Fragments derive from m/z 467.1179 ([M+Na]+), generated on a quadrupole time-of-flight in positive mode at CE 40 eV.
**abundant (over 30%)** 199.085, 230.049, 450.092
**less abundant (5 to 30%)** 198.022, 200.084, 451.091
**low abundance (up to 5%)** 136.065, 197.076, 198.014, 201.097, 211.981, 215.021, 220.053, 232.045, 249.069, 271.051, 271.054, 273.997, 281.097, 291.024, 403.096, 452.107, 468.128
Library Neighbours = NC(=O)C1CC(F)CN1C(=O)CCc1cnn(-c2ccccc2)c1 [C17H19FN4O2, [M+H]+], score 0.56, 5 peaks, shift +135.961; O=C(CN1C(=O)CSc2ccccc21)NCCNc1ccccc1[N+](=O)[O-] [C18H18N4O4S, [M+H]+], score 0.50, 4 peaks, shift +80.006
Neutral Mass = 444.1290
Formula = C21H24N4O3S2
Smiles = COCCn1c(SCC(=O)Nc2sc3c(c2C(N)=O)CCCC3)nc2ccccc21
